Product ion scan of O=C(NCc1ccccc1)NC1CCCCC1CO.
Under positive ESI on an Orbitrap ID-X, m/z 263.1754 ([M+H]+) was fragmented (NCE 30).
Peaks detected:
MZ 91.0539 rel_int 13
MZ 95.0852 rel_int 62
MZ 108.0805 rel_int 4
MZ 112.1117 rel_int 3
MZ 130.1223 rel_int 100
MZ 151.0863 rel_int 4
